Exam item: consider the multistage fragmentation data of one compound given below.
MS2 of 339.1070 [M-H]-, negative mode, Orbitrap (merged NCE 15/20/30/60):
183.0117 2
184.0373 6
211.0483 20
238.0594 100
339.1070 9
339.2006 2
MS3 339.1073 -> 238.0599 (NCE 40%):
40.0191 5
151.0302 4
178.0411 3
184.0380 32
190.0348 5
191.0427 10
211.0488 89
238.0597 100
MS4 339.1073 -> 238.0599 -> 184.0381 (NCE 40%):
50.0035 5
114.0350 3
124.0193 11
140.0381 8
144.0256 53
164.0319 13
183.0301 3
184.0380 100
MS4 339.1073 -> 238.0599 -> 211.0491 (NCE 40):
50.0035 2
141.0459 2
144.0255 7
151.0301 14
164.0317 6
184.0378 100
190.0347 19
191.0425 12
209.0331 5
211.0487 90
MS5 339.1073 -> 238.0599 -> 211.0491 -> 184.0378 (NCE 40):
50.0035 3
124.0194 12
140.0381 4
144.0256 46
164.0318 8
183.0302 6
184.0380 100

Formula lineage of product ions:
C15H14F3N4O2- -(C4H7NO2)-> C11H7F3N3- -(C2H2N2)-> C9H5F3N-
C15H14F3N4O2- -(C4H7NO2)-> C11H7F3N3- -(CHN)-> C10H6F3N2- -(CHN)-> C9H5F3N-
{"formula": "C15H15F3N4O2", "smiles": "CC(CO)NC(=O)Nc1cnc(-c2cccc(C(F)(F)F)c2)cn1"}
